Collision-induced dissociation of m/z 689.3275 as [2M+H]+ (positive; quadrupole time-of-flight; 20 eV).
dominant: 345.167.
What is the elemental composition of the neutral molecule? C16H20N6O3. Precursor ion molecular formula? C32H41N12O6+. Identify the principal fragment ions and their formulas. 345.167 C16H21N6O3+.
